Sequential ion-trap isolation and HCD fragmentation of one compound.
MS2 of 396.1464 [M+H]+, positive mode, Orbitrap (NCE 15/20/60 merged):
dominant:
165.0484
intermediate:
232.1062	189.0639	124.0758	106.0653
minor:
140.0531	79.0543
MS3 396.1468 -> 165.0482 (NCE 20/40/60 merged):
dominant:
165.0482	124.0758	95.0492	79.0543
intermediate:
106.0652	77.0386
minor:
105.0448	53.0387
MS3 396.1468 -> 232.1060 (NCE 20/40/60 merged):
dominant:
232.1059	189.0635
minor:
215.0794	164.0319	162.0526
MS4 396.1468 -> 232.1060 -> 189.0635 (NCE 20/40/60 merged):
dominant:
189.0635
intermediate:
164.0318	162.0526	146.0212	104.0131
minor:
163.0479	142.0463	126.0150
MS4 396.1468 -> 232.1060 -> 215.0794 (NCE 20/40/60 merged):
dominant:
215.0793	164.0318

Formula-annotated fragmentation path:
C18H21F3N5S+ -(C10H12F3N3)-> C8H9N2S+
C18H21F3N5S+ -(C8H8N2S)-> C10H13F3N3+ -(C2H5N)-> C8H8F3N2+
C18H21F3N5S+ -(C8H8N2S)-> C10H13F3N3+ -(H3N)-> C10H10F3N2+
1. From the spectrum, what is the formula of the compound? C18H20F3N5S
2. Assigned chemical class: Organoheterocyclic compounds > Diazinanes > Piperazines
3. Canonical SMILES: c1(C)cc(C)nc(NC(=S)N2CCN(c3ccc(C(F)(F)F)cn3)CC2)c1
